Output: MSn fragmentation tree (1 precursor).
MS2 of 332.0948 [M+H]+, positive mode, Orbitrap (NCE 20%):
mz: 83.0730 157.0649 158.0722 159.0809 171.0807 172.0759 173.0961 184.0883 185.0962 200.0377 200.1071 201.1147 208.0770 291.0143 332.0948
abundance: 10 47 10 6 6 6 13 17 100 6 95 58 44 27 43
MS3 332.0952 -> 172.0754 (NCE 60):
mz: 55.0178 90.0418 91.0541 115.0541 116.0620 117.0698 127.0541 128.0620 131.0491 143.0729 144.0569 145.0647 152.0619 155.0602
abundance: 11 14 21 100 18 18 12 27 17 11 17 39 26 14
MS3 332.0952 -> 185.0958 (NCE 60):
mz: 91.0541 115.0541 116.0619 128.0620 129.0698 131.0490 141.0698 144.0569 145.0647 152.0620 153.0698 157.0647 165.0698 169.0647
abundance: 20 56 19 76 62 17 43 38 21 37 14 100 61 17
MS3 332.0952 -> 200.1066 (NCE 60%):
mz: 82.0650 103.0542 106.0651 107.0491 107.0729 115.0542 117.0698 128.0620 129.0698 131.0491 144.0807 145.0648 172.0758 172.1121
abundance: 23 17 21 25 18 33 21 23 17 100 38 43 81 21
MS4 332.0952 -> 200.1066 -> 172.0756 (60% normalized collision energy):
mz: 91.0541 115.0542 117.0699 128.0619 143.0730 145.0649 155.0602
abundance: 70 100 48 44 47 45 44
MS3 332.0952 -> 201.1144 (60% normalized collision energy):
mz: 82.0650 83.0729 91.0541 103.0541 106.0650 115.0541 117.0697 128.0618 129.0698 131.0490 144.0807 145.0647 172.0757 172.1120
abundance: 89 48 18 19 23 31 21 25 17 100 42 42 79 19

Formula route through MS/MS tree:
C17H18NO4S+ -(C6H8O3S)-> C11H10NO+
C17H18NO4S+ -(C4H5NO3S)-> C13H13O+
C17H18NO4S+ -(C4H4O3S)-> C13H14NO+ -(C2H4)-> C11H10NO+
C17H18NO4S+ -(C4H3O3S)-> C13H15NO+
formula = C17H17NO4S
smiles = c12ccccc1C=CC1(CCCN(S(=O)(=O)c3ccoc3)C1)O2
